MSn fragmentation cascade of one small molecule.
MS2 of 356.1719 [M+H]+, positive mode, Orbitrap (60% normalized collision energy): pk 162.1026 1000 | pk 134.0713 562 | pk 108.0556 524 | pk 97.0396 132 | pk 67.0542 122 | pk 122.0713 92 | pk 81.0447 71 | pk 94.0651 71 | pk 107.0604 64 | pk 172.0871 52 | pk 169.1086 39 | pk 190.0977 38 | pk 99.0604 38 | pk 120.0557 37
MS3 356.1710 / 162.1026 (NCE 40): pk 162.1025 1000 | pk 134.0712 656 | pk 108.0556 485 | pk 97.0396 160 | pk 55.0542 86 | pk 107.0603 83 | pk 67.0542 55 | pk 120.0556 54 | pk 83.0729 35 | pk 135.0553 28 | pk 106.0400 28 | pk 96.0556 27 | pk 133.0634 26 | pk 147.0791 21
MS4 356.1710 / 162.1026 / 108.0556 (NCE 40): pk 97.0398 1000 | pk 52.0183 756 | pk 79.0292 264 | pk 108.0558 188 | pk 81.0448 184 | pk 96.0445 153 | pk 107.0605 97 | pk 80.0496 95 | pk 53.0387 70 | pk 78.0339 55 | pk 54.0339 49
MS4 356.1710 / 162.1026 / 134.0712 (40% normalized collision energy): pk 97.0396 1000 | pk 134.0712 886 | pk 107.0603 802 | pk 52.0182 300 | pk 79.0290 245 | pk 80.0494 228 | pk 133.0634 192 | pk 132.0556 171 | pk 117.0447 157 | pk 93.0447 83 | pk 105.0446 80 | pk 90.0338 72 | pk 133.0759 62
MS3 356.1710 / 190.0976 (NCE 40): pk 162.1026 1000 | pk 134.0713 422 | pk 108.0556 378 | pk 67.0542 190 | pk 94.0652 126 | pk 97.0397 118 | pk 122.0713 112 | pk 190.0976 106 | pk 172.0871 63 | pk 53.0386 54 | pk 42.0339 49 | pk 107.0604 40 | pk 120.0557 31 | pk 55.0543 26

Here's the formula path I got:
C18H22N5O3+, minus C9H10N2O3 gives C9H12N3+, minus C4H6 gives C5H6N3+
C18H22N5O3+, minus C9H10N2O3 gives C9H12N3+, minus C2H4 gives C7H8N3+
C18H22N5O3+, minus C8H10N2O2 gives C10H12N3O+
formula	C18H21N5O3
smiles	O(C)C(=O)Nc1ccc(NC(=O)C2CCCN(c3cnccn3)C2)cc1
